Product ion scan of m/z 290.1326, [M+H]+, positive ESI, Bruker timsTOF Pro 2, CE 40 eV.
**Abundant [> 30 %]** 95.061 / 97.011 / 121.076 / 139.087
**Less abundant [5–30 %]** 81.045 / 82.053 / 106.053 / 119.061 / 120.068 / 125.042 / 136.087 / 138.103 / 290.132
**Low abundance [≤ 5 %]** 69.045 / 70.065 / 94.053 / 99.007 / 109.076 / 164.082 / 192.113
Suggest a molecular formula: C15H19N3OS. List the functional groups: amide; thiophene; imidazole. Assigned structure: CC(Cc1cccs1)C(=O)NC1CCc2nccn2C1.
